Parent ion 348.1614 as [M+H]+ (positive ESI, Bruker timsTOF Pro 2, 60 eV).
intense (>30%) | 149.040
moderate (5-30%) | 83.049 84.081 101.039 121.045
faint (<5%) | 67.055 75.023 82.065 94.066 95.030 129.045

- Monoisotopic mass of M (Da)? 347.1533
- Formula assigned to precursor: C19H23FNO4+
- Fragment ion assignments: 149.040 C9H6FO+; 121.045 C8H6F+; 101.039 C8H5+; 84.081 C5H10N+; 83.049 C5H7O+; 75.023 C6H3+
- Write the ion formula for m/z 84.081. C5H10N+
- What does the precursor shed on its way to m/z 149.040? C10H17NO3
- Chemical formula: C19H22FNO4
- What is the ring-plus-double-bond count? 9
- Which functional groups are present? amide, benzene ring, morpholine, furan, aryl fluoride
- Output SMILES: CC1(C)CN(C(=O)Cc2coc3cc(F)ccc23)CC2(CCOC2)O1
- Exam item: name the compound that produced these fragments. 1-{7,7-dimethyl-2,6-dioxa-9-azaspiro[4.5]decan-9-yl}-2-(6-fluoro-1-benzofuran-3-yl)ethan-1-one
